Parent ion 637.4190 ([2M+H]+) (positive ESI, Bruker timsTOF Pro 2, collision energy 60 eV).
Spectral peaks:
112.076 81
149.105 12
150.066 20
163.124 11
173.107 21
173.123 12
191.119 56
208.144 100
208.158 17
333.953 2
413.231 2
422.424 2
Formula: C17H26N4O2
Precursor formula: C34H53N8O4+
Compound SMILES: CCN1CC(NC(=O)c2cn(C)nc2C2CCCCC2)CC1=O
Proper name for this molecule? 3-cyclohexyl-N-(1-ethyl-5-oxopyrrolidin-3-yl)-1-methyl-1H-pyrazole-4-carboxamide
